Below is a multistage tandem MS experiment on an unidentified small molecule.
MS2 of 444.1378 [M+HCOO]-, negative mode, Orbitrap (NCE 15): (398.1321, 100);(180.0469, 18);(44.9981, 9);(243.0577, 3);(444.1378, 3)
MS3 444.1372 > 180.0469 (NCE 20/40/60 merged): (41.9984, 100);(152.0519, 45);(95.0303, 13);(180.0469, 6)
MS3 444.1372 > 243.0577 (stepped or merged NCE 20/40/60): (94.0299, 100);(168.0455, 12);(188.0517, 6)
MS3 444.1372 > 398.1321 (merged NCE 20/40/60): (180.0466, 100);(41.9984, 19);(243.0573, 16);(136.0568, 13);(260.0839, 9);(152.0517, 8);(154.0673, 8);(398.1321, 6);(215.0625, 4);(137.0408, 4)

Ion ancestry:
C22H20F2N3O5- -(C13H13FN2O3)-> C9H7FNO2-
C22H20F2N3O5- -(C9H12FNO3)-> C13H8FN2O2-
C22H20F2N3O5- -(CH2O2)-> C21H18F2N3O3-
What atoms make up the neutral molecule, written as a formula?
C21H19F2N3O3
Translate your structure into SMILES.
O=C(NCc1ccc(Oc2cccnc2)c(F)c1)NCC(O)c1ccc(F)cc1
